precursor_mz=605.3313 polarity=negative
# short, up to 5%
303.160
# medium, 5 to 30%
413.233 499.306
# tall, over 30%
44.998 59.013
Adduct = [M+HCOO]-
Neutral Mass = 560.3349
Formula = C32H48O8
Fragments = 499.306 C30H43O6-; 59.013 C2H3O2-; 44.998 CHO2-
Smiles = CC(=O)OC(C)(C)C=CC(=O)C(C)(O)C1C(O)CC2(C)C3CC=C4C(CC(O)C(O)C4(C)C)C3(C)C(=O)CC12C
Name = CUCURBITACIN Q1
Main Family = Elaeocarpaceae
Instrument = Orbitrap ID-X
Collision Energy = NCE 30
